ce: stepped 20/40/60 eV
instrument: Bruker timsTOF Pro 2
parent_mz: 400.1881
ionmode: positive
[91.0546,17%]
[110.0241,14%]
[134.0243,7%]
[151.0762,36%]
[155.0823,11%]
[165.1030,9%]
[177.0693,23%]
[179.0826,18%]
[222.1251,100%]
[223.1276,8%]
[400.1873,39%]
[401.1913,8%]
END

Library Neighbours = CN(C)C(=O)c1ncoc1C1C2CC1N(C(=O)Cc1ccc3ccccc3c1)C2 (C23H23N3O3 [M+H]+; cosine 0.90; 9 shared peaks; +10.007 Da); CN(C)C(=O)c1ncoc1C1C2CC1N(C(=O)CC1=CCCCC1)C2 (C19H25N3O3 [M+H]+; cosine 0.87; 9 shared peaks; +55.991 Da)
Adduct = [M+H]+
Candidate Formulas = C21H34ClNS2 (-3.2 ppm), C21H25N3O5 (+3.5 ppm), C10H26F4N7O3P (+9.4 ppm); 89 CHNOPSFCl formulas within 10 ppm
Formula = C21H25N3O5
Diagnostic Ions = 91.0546 = benzyl/tropylium
Smiles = C(C(=O)N1CC2CC1C2c1ocnc1C(=O)N(C)C)c1c(OC)cccc1OC
